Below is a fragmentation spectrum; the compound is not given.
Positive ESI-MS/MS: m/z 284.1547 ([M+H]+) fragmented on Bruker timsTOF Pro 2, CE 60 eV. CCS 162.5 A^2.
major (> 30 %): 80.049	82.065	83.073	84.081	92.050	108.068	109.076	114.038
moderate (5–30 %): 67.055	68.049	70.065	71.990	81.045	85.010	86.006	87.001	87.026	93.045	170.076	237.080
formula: C12H21N5OS
rdbe: 5
smiles: CC(C)(C)c1nsc(NC2CCCN(C(N)=O)C2)n1
name: 3-[(3-tert-butyl-1,2,4-thiadiazol-5-yl)amino]piperidine-1-carboxamide
